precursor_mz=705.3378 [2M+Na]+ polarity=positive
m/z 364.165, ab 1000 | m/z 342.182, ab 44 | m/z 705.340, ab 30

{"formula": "C19H23N3O3", "name": "methyl 3-methyl-1-[5-methyl-1-(4-methylphenyl)-1H-pyrazole-3-carbonyl]pyrrolidine-3-carboxylate", "smiles": "COC(=O)C1(C)CCN(C(=O)c2cc(C)n(-c3ccc(C)cc3)n2)C1", "instrument": "Bruker timsTOF Pro 2", "collision_energy": "20/40/60 eV combined", "ccs": "270.2"}
